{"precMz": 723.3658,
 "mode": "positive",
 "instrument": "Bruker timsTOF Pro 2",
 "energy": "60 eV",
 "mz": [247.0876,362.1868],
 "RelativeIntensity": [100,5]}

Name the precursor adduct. [2M+H]+. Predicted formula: C22H23N3O2. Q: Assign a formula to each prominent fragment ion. 362.1868 C22H24N3O2+, 247.0876 C16H11N2O+. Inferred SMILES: COC1CCN(C(=O)c2cn(-c3ccccc3)nc2-c2ccccc2)CC1. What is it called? 1-(1,3-diphenyl-1H-pyrazole-4-carbonyl)-4-methoxypiperidine.
